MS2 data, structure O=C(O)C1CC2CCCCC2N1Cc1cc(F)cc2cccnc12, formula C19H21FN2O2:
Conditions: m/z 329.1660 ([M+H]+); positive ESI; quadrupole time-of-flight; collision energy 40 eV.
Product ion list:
strong (>30%): 160.057
medium (5-30%): 283.162
weak (<5%): 124.113 162.072
